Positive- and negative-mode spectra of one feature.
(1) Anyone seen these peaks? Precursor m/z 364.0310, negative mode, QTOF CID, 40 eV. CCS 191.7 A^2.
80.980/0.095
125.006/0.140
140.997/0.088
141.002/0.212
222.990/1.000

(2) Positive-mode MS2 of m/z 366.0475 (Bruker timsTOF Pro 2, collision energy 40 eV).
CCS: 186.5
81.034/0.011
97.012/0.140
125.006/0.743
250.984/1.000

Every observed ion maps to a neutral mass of 365.0383 from 364.0310 as [M-H]-; 365.0402 from 366.0475 as [M+H]+.
Question: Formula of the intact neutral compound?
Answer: C16H15NO5S2
Question: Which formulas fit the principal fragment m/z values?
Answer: from the [M+H]+ precursor, 250.984 C11H7O3S2+, 125.006 C6H5OS+, 97.012 C5H5S+
Question: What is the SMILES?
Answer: c1cc(C(=O)N2CCC(C(=O)O)C2)sc1S(=O)(=O)c1ccccc1
